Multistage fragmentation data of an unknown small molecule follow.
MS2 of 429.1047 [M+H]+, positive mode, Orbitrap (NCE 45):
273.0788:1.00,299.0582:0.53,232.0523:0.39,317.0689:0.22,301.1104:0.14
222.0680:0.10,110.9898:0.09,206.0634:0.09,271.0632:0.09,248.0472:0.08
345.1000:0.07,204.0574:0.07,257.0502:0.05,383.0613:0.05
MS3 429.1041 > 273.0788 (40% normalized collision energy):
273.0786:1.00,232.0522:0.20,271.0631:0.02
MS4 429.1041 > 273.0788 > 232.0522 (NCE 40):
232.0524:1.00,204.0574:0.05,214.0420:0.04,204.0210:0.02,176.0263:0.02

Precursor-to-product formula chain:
C22H22ClN2O3S+ -(C7H8O2S)-> C15H14ClN2O+ -(C2H3N)-> C13H11ClNO+
FORMULA: C22H21ClN2O3S
SMILES: CCOC(=O)C1=C(N)N(c2ccc(Cl)cc2)C2=C(C(=O)CCC2)C1c1cccs1
